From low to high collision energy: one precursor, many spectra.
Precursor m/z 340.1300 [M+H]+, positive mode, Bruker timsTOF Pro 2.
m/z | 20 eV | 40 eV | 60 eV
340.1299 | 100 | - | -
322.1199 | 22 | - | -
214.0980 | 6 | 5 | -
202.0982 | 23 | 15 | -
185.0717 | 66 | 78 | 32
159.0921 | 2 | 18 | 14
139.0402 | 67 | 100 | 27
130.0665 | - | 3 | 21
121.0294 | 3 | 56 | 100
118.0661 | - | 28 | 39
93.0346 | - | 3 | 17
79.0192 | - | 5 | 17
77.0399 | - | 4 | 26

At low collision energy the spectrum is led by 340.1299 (C18H18N3O4+); at high energy, 121.0294 (C7H5O2+) takes over.
Formula: C18H17N3O4
Smiles: Cc1oc(CNC(=O)c2cnn(-c3ccccc3)c2C)cc1C(=O)O
